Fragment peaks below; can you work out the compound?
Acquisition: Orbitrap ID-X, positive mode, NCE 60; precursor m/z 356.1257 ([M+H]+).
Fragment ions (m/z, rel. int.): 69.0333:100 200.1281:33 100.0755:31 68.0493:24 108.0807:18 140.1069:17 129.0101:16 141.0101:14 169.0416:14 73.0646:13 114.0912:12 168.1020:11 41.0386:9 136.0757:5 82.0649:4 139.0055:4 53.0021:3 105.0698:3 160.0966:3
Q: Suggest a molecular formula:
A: C17H22ClNO5
Q: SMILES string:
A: COC(=O)C1CC(OC)CN1C(=O)C(C)(C)Oc1ccc(Cl)cc1
